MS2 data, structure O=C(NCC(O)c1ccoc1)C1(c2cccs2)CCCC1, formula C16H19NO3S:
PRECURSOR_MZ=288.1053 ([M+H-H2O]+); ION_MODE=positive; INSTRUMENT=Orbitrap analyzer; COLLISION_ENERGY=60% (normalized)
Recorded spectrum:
   peak_mz  Intensity
   97.0103        100
  151.0574         64
   67.0539         45
   85.0103          3
